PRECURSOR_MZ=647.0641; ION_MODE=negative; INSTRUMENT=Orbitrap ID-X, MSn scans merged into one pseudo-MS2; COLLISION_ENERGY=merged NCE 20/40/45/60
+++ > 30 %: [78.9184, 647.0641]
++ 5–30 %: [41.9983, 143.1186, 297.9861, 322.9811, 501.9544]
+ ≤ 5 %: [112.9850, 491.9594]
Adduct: [M-H]-
Formula: C31H30Br2N4O2
Fragments: 501.9544 C24H14Br2N3-, 78.9184 Br-, 41.9983 CNO-
Smiles: CCN(CC)CCC(=O)N1N=C(c2c(-c3ccccc3)c3cc(Br)ccc3[nH]c2=O)CC1c1ccc(Br)cc1
